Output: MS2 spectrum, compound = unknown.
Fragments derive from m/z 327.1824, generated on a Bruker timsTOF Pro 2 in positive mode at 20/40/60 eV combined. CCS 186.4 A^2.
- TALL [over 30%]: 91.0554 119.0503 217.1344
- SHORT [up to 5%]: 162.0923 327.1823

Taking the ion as [M+H]+, the neutral mass is 327.1824 - 1.0073 = 326.1751 Da.
Of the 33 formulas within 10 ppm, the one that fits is C18H22N4O2 (+2.6 ppm, RDBE 10).
Main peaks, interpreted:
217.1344 C13H17N2O+, loss of C5H6N2O
162.0923 C10H12NO+, loss of C8H11N3O
119.0503 C8H7O+, loss of C10H16N4O
91.0554 C7H7+, loss of C11H16N4O2
Likely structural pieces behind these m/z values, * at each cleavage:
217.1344 *CN1CCN(C(=O)c2ccc(C)cc2)CC1
119.0503 *C(=O)c1ccc(C)cc1
91.0554 *c1ccc(C)cc1
Pretty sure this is Cc1ccc(C(=O)N2CCN(Cc3nc(C4CC4)no3)CC2)cc1 - formula checks out as C18H22N4O2.
